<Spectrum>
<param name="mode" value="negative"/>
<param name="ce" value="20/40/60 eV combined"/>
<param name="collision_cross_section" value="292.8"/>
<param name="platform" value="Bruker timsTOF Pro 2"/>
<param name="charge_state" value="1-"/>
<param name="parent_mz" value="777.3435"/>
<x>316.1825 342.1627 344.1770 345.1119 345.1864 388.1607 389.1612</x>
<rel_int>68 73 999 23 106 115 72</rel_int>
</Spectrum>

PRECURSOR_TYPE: [2M-H]-. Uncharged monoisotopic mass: 389.1739. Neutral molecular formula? C23H23N3O3. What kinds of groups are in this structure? carboxylic acid; amide; benzene ring; piperidine; pyrazole. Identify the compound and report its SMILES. Cc1ccnn1-c1ccc(C(=O)N2CCC(C(=O)O)(c3ccccc3)CC2)cc1.
